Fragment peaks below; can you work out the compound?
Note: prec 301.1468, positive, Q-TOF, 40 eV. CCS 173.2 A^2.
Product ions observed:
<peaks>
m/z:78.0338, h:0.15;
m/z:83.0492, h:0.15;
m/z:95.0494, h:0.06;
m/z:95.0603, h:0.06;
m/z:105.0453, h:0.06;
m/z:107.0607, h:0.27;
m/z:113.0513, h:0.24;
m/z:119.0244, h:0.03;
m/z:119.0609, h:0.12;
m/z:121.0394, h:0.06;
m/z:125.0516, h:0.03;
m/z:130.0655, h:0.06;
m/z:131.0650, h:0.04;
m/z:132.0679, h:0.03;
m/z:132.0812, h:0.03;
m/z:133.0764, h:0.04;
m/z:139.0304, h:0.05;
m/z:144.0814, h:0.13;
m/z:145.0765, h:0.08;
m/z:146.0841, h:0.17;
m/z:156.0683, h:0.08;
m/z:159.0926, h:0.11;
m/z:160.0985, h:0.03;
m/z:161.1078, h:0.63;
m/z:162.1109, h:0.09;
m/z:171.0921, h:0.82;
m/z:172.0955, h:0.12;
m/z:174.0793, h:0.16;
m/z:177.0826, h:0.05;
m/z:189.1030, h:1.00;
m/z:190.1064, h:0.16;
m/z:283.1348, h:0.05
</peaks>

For [M+H]+ the neutral molecule weighs 301.1468 - 1.0073 = 300.1395.
Entry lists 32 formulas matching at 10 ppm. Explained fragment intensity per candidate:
C13H18F2N4O2 -0.9 ppm, 74%
C16H17FN4O +2.9 ppm, 89%
C13H21FN4OS -8.3 ppm, 74%
The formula C16H17FN4O best accounts for the observed fragments, at +2.9 ppm and RDBE 10.
Identify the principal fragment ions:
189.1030 C11H13N2O+, loss of C5H5FN2
174.0793 C10H10N2O+, loss of C6H8FN2
171.0921 C11H11N2+, loss of C5H7FN2O
161.1078 C10H13N2+, loss of C6H5FN2O
146.0841 C9H10N2+, loss of C7H8FN2O
113.0513 C5H6FN2+, loss of C11H12N2O
107.0607 C6H7N2+, loss of C10H11FN2O
83.0492 C5H7O+, loss of C11H11FN4
78.0338 C5H4N+, loss of C11H14FN3O
Pieces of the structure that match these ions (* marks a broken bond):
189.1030 *C(=O)C1CN(c2ccccn2)CC1C
174.0793 *C(=O)C1CN(c2ccccn2)CC1*
161.1078 *C1CN(c2ccccn2)CC1C
146.0841 *C1CN(c2ccccn2)CC1*
Output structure CC1CN(c2ccccn2)CC1C(=O)Nc1ccncc1F, formula C16H17FN4O.
